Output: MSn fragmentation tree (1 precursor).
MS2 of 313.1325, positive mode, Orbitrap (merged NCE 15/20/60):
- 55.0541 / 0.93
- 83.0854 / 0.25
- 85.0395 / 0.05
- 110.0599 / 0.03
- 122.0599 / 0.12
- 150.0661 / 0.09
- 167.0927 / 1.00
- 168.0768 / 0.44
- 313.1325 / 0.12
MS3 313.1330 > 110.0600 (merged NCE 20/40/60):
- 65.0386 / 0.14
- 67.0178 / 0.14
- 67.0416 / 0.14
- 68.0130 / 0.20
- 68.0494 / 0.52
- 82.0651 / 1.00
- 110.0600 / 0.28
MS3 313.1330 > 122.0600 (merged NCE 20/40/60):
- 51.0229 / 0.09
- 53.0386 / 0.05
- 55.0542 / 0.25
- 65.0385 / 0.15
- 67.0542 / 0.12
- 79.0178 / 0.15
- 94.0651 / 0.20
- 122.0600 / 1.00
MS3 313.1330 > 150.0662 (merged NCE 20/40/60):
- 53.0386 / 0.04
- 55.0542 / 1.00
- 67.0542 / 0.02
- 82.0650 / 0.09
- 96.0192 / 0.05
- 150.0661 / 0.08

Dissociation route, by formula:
C13H21N4O3S+ -(C6H13NO2S)-> C7H8N3O+
Question: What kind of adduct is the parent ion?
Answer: [M+H]+
Question: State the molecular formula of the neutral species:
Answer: C13H20N4O3S
Question: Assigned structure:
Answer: O=C(NS(=O)(=O)C1CCCCC1)c1cn(CC2CC2)nn1
